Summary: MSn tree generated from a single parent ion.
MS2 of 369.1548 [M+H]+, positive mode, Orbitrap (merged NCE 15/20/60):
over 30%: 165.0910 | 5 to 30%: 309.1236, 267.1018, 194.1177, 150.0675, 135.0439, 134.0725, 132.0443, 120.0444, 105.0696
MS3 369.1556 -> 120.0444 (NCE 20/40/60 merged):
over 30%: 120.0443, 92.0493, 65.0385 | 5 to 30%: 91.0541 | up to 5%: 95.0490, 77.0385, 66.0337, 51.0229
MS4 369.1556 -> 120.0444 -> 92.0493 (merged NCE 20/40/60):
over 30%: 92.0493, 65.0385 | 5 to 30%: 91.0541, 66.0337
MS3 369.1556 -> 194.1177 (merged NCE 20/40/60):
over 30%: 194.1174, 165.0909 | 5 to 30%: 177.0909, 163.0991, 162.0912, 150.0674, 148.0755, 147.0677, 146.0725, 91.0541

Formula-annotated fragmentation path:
C19H21N4O4+ -(C8H5N3O2)-> C11H16NO2+
1. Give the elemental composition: C19H20N4O4
2. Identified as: N-[2-(3,4-dimethoxyphenyl)ethyl]-2-(4-oxo-1,2,3-benzotriazin-3-yl)acetamide
3. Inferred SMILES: COc1ccc(CCNC(=O)Cn2nnc3ccccc3c2=O)cc1OC
